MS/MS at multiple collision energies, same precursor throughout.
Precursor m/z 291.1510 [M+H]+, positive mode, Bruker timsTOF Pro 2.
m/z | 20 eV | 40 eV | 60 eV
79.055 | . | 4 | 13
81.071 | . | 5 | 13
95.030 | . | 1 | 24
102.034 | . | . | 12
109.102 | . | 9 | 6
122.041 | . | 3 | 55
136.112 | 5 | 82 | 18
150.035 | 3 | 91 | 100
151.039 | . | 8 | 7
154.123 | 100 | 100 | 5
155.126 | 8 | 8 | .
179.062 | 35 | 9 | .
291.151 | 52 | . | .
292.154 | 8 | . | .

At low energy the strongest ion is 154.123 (C9H16NO+), but at high energy 150.035 (C8H5FNO+) outgrows it.
Formula	C16H19FN2O2
Smiles	c12cc(F)ccc1oc(CN1CCC(O)C13CCCC3)n2
